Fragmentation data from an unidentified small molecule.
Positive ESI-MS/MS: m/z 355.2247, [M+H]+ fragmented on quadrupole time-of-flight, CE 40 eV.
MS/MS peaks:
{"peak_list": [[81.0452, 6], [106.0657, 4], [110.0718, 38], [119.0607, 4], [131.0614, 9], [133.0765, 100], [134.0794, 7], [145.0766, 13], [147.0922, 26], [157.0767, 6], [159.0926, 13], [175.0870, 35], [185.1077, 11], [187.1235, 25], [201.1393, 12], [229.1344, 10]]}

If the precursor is [M+H]+, then M = 355.2247 - 1.0073 = 354.2174 Da.
A 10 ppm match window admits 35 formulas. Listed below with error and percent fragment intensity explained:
C16H27FN6O2 -1.5 ppm, 91%
C19H26N6O +1.7 ppm, 98%
C17H31N4O2P -2.9 ppm, 91%
C16H30N6OS -7.8 ppm, 89%
C19H31FN2OS +9.3 ppm, 77%
Most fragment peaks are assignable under C19H26N6O, so it is kept (+1.7 ppm, RDBE 10).
Fragments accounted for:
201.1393 C13H17N2+, loss of C6H10N4O
187.1235 C12H15N2+, loss of C7H12N4O
185.1077 C12H13N2+, loss of C7H14N4O
175.0870 C10H11N2O+, loss of C9H16N4
159.0926 C10H11N2+, loss of C9H16N4O
147.0922 C9H11N2+, loss of C10H16N4O
145.0766 C9H9N2+, loss of C10H18N4O
133.0765 C8H9N2+, loss of C11H18N4O
110.0718 C5H8N3+, loss of C14H19N3O
These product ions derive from n1c(CNC(=O)C2C3CCC2(c2ccnn2C2CCC2)C3)cnn1CC, molecular formula C19H26N6O.
Remember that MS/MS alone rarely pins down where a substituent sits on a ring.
